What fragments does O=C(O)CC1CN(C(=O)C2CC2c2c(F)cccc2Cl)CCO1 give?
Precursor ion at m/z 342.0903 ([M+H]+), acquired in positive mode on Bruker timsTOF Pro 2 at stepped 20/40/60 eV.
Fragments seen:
128.0711/18
133.0452/58
134.0532/100
143.0064/36
146.0819/26
162.0484/33
169.0220/22
197.0173/92
342.0908/22
CCS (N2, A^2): 172.1
